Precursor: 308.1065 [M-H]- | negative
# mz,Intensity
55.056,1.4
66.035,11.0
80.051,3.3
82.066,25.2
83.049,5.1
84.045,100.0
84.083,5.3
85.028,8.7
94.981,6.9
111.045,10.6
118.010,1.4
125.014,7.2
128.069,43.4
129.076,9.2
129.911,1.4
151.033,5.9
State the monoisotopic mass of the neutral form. 309.1132
Suggest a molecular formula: C16H20ClNO3
Product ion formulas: 84.045 C4H6NO-, 82.066 C5H8N-, 66.035 C4H4N-
What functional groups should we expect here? carboxylic acid, amide, benzene ring, aryl chloride
Proposed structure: O=C(O)CC1CC(NC(=O)CCCc2ccc(Cl)cc2)C1
Name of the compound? 2-{3-[4-(4-chlorophenyl)butanamido]cyclobutyl}acetic acid
MS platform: Bruker timsTOF Pro 2
Collision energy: 60 eV
Collision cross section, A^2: 174.2
